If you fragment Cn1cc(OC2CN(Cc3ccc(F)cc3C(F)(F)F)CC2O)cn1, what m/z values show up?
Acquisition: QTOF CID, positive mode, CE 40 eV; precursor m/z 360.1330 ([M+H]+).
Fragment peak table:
mz_values = { 177.0329, 206.0593, 246.0898, 127.0353, 244.0738 };
intensity_values = { 999, 159, 108, 38, 27 };
label = ["", "C9H8F4N+", "C12H12F4N+", "C7H5F2+", "C12H10F4N+"]
CCS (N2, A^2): 177.7
